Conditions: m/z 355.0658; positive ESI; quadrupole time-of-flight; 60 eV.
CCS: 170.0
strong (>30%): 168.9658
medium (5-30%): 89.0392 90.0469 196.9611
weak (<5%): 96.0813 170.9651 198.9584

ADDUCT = [M+H]+
FORMULA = C15H19BrN2O3
GROUPS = amide, alcohol, benzene ring, piperidine, aryl bromide
SMILES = C1CCN(C(=O)c2cccc(Br)c2C)CC1(O)CC(N)=O
